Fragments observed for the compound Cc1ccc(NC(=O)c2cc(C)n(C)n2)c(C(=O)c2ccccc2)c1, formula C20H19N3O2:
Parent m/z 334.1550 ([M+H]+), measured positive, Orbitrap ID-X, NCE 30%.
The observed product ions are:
141.0654[100],123.0549[60] (C6H7N2O+),316.1445[13] (C20H18N3O+),212.1181[9] (C13H14N3+),105.0330[7] (C7H5O+)
